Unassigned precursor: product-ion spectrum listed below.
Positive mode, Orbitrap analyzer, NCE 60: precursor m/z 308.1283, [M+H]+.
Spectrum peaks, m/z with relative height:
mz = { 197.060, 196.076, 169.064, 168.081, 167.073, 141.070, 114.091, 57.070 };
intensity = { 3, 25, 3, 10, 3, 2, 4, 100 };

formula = C19H17NO3
smiles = CC(C)(C)C(=O)Nc1ccc2c(c1)C(=O)C(=O)c1ccccc1-2
